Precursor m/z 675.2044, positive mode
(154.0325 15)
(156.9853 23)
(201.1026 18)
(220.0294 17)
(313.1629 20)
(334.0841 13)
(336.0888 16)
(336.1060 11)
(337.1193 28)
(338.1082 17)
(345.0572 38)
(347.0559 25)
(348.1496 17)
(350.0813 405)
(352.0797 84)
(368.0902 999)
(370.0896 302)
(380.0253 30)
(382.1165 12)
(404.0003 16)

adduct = [2M+H]+
formula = C16H19NO5S
smiles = C1C2CC=CCC2CN1S(=O)(=O)c1cc(C(=O)O)ccc1OC
name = 3-[(3aR,7aS)-2,3,3a,4,7,7a-hexahydro-1H-isoindole-2-sulfonyl]-4-methoxybenzoic acid
instrument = Bruker timsTOF Pro 2
collision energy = 20/40/60 eV combined
ccs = 253.5
